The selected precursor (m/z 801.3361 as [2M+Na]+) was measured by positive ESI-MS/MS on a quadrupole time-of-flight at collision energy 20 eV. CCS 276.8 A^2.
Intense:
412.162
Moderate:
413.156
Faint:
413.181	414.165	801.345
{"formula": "C23H23N3O3"}
